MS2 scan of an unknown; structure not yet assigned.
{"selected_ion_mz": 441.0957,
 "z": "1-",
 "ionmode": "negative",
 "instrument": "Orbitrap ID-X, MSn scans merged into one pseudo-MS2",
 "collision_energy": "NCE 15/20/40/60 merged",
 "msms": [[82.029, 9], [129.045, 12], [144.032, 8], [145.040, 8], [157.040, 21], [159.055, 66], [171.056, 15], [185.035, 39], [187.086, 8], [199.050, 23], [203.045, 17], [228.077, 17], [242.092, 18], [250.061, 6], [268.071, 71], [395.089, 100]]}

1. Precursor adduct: [M+HCOO]-
2. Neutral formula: C20H17ClN4O3
3. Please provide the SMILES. O=C(Cn1c(=O)cnc2cc(C(=O)NC3CC3)ccc21)Nc1ccc(Cl)cc1
